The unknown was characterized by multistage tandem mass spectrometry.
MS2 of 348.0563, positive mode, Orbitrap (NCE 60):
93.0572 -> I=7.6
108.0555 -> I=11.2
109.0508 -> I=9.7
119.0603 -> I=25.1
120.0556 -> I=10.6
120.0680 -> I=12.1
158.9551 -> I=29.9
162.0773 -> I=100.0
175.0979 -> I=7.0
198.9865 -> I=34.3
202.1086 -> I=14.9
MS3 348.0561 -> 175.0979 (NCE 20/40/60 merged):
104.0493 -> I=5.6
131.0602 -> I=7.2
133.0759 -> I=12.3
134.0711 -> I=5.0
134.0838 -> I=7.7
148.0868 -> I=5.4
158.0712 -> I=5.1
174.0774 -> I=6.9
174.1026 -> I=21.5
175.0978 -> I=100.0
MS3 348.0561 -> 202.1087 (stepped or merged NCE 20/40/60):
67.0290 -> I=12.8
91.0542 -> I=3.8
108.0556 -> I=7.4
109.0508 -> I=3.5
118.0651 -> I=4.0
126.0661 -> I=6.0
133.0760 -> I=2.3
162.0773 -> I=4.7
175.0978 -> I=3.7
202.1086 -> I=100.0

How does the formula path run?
C13H15BrN7+ -(C3H3BrN2)-> C10H12N5+
1. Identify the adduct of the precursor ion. [M+H]+
2. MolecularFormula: C13H14BrN7
3. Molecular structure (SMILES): C(C1CN(c2cc(C)nc3ncnn23)C1)n1cc(Br)cn1
